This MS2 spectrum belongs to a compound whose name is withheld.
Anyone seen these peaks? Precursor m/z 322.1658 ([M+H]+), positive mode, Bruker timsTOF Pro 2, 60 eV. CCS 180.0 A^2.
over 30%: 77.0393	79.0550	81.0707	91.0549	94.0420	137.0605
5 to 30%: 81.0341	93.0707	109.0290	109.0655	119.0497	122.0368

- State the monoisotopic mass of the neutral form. 321.1576
- Which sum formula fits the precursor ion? C17H24NO5+
- Key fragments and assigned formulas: 137.0605 C8H9O2+, 79.0550 C6H7+, 77.0393 C6H5+
- m/z 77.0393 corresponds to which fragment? C6H5+
- Which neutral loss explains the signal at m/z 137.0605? C9H15NO3
- What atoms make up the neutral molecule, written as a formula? C17H23NO5
- Determine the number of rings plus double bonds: 7
- Detected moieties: carboxylic acid; amide; furan
- Propose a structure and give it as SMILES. CC(C)c1occc1C(=O)NC1CCOC2(C1)CC(C(=O)O)C2
